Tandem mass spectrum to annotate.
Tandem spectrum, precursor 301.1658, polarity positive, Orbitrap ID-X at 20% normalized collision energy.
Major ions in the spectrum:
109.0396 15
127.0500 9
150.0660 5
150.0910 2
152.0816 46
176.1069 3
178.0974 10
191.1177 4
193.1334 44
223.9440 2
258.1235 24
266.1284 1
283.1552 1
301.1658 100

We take [M+H]+, so the intact neutral weighs 301.1658 - 1.0073 = 300.1585 Da.
Searched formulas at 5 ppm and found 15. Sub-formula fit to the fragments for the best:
C16H20N4O2 -0.3 ppm, 98%
C8H22ClFN8O -1.3 ppm, 53%
C9H20N10S -2.6 ppm, 14%
C13H21FN4O3 -4.1 ppm, 83%
C9H17FN10O +4.8 ppm, 78%
Fragment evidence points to C16H20N4O2; deviation -0.3 ppm, 9 rings plus double bonds.
What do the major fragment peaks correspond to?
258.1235 C14H16N3O2+, loss of C2H5N
193.1334 C11H17N2O+, loss of C5H4N2O
191.1177 C11H15N2O+, loss of C5H6N2O
178.0974 C9H12N3O+, loss of C7H9NO
152.0816 C7H10N3O+, loss of C9H11NO
150.0660 C7H8N3O+, loss of C9H13NO
109.0396 C5H5N2O+, loss of C11H16N2O
Bond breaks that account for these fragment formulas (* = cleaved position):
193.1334 *N1CCN(c2cccc(OC)c2)CC1
191.1177 *N1CCN(c2cccc(OC)c2)CC1
178.0974 *CCN(CC*)C(=O)c1[nH]ncc1C
109.0396 *C(=O)c1[nH]ncc1C
Result: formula C16H20N4O2, SMILES COc1cccc(N2CCN(C(=O)c3[nH]ncc3C)CC2)c1
